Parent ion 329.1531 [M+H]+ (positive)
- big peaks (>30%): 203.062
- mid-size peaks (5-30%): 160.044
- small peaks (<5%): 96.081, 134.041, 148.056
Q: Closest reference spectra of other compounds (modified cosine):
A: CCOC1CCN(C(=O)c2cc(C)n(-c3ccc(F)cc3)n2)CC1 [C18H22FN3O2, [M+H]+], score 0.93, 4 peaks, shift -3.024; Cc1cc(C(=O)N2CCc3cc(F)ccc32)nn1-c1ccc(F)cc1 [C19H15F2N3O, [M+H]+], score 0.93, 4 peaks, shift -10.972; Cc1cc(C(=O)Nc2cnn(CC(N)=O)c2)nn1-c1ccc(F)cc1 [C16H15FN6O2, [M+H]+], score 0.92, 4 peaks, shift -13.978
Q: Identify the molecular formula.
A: C16H17FN6O
Q: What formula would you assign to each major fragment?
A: 203.062 C11H8FN2O+, 160.044 C9H5FN2+
Q: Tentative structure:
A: Cc1cc(C(=O)N(C)Cc2nncn2C)nn1-c1ccc(F)cc1
Q: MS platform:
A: Bruker timsTOF Pro 2
Q: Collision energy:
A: 40 eV
Q: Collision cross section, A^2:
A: 179.9
